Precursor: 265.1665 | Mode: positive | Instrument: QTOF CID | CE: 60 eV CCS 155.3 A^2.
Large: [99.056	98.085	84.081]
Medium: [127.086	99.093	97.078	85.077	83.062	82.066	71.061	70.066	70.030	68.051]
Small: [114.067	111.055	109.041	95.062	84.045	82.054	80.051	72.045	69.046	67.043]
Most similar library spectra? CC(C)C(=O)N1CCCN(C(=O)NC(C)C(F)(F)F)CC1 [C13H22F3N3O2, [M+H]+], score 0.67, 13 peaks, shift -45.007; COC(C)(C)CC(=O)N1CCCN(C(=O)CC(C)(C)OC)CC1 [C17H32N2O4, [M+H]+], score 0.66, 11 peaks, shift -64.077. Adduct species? [M+H]+. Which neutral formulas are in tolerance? C13H20N4O2 (+2.3 ppm), C11H25N2O3P (-4.0 ppm), C12H25ClN2O2 (-4.7 ppm), C12H24O6 (+7.3 ppm); 7 CHNOPSFCl formulas within 10 ppm. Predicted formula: C13H20N4O2. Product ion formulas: 127.086 C6H11N2O+, 99.093 C5H11N2+, 98.085 C5H10N2+, 85.077 C4H9N2+, 84.081 C5H10N+, 70.066 C4H8N+, 70.030 C3H4NO+, 68.051 C4H6N+. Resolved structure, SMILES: C1CN(c2nc(C3CC3)no2)CCCN1C(=O)CC. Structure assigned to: 1-[4-(3-cyclopropyl-1,2,4-oxadiazol-5-yl)-1,4-diazepan-1-yl]propan-1-one.
